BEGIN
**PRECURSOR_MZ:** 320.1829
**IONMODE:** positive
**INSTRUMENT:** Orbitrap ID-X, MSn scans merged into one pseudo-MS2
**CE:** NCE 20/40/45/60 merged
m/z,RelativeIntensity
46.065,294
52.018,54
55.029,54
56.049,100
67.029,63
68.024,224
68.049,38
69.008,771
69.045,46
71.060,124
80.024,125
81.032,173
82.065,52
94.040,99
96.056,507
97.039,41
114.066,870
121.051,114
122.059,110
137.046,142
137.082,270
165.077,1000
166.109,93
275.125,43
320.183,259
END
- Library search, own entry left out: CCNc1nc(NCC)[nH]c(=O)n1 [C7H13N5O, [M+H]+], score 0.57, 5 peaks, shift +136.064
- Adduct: [M+H]+
- Formula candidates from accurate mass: C14H21N7O2 (-0.2 ppm), C11H25ClF3N5 (+1.8 ppm), C11H22FN7O3 (-3.7 ppm), C9H21F4N7O (+3.9 ppm), C19H26FNS (-4.3 ppm); 11 CHNOPSFCl formulas within 5 ppm
- What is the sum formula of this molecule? C14H21N7O2
- What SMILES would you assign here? CCCOc1ccc(Oc2nc(NCC)nc(N(C)C)n2)nn1
